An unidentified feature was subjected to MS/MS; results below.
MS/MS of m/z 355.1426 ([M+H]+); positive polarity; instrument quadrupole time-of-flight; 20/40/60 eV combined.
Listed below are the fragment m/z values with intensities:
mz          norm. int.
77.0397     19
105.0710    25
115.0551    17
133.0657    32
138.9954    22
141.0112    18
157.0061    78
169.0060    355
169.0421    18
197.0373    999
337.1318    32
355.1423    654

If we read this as [M+H]+, the neutral should be 355.1426 - 1.0073 = 354.1353 Da.
Accurate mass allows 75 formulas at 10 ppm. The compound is C17H23ClN2O4 (+1.9 ppm, 7 rings plus double bonds).
Product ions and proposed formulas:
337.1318 C17H22ClN2O3+, loss of water (H2O)
197.0373 C10H10ClO2+, loss of C7H14N2O2
169.0060 C8H6ClO2+, loss of C9H18N2O2
157.0061 C7H6ClO2+, loss of C10H18N2O2
133.0657 C9H9O+, loss of C8H15ClN2O3
Hit: 2-{1-[(9-chloro-3,4-dihydro-2H-1,5-benzodioxepin-7-yl)methyl]-3-hydroxypiperidin-3-yl}acetamide, C17H23ClN2O4, NC(=O)CC1(O)CCCN(Cc2cc(Cl)c3c(c2)OCCCO3)C1
